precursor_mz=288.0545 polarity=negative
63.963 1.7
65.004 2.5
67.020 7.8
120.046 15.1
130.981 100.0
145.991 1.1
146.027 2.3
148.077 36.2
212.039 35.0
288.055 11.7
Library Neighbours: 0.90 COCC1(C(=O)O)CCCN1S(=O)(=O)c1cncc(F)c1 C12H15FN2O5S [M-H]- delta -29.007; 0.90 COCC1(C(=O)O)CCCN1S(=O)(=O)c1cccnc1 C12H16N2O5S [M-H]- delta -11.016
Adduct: [M-H]-
Candidate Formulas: C11H15NO6S (-0.8 ppm), C11H13ClFN3O3 (-4.1 ppm), C9H14F3NO4S (+7.7 ppm); 43 CHNOPSFCl formulas within 10 ppm
Formula: C11H15NO6S
Fragments: 212.039 C9H10NO3S-; 130.981 C4H3O3S-; 120.046 C7H6NO-; 67.020 C4H3O-
Smiles: O=S(=O)(c1ccco1)N1CCCC1(COC)C(=O)O
Instrument: Bruker timsTOF Pro 2
Collision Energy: 20 eV
Ccs: 158.2
